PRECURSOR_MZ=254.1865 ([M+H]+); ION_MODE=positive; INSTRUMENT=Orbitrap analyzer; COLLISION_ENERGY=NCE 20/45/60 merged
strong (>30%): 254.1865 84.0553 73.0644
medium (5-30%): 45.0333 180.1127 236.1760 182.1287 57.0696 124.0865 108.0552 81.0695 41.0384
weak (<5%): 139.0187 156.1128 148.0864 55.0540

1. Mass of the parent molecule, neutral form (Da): 253.1790
2. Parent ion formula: C13H24N3O2+
3. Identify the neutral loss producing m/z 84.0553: C10H18O2
4. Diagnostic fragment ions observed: 57.0696 = butyl cation
5. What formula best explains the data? C13H23N3O2
6. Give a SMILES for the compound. COCC(C)n1ccc(NC(=O)CC(C)(C)C)n1
